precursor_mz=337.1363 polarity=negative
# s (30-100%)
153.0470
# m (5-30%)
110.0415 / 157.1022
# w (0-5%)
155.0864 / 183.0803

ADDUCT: [M-H]-
CANDIDATE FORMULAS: C14H25Cl2FN4 (-1.3 ppm), C20H19FN2O2 (+1.5 ppm), C8H22F3N6O3P (-2.2 ppm), C13H24F2N4S2 (+7.5 ppm); 53 CHNOPSFCl formulas within 10 ppm
FORMULA: C20H19FN2O2
FRAGMENTS: 183.0803 C13H11O-; 157.1022 C12H13-; 153.0470 C7H6FN2O-; 110.0415 C6H5FN-
GROUPS: amide; benzene ring; aryl fluoride
SMILES: NC(=O)c1cc(NC(=O)C2CC23CCCc2ccccc23)ccc1F
NAME: N-(3-carbamoyl-4-fluorophenyl)-3',4'-dihydro-2'H-spiro[cyclopropane-1,1'-naphthalene]-3-carboxamide
INSTRUMENT: Bruker timsTOF Pro 2
COLLISION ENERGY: 40 eV
CCS: 185.9
